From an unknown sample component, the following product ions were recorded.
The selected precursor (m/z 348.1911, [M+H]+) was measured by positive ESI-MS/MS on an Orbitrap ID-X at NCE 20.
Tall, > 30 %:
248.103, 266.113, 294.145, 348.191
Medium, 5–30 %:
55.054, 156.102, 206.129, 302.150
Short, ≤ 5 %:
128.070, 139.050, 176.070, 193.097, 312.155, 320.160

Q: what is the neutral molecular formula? C18H25N3O4
Any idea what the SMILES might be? CCOC(=O)N1CCC(NC(=O)c2ccnc(OCC3CC3)c2)CC1
